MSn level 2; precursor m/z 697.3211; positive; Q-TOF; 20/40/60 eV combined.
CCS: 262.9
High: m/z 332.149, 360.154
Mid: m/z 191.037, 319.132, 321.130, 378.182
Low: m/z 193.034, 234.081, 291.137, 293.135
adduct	[2M+Na]+
formula	C17H19N7O
fragments	360.154 C17H19N7NaO+; 319.132 C17H15N6O+
smiles	C(=O)(c1ccc(-n2cnnn2)cc1)N1CCCCC1Cn1cccn1
